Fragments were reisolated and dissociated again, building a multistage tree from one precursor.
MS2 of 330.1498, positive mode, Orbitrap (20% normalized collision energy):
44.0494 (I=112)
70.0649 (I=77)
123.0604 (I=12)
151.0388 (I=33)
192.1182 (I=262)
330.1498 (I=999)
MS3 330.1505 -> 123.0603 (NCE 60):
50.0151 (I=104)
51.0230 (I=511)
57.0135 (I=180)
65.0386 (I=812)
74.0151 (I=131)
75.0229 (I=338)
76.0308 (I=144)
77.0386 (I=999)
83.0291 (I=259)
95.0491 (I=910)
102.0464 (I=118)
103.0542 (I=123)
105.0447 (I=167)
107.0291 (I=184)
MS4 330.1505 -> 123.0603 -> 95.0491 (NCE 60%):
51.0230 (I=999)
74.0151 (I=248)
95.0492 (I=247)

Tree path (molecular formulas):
C19H21FNO3+ -(C11H13NO3)-> C8H8F+
adduct: [M+H]+
formula: C19H20FNO3
smiles: Fc1ccc(C2CCNCC2COc2ccc3c(c2)OCO3)cc1
name: paroxetine
